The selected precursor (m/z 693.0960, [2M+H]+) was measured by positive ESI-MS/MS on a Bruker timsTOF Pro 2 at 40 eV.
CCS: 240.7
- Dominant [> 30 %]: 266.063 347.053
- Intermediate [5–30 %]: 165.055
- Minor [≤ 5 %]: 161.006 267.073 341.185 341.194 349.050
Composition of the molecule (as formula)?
C16H14N2O3S2
Key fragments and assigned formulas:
161.006 C9H5OS+
Q: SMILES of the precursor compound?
Cc1ccc(NC(=O)c2ccc3sccc3c2)cc1S(N)(=O)=O
